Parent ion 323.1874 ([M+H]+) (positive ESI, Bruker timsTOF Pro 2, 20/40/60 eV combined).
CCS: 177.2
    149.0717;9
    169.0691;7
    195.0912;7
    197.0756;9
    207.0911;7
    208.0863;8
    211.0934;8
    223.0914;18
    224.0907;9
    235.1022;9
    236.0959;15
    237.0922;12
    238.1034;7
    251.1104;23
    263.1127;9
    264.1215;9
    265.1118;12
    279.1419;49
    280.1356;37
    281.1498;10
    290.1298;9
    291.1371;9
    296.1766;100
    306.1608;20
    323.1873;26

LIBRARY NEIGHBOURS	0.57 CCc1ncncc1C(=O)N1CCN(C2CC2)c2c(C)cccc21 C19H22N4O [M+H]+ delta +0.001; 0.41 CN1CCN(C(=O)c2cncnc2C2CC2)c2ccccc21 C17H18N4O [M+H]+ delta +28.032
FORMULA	C19H22N4O
SMILES	CC(C)c1ncncc1C(=O)N1CCN(C2CC2)c2ccccc21
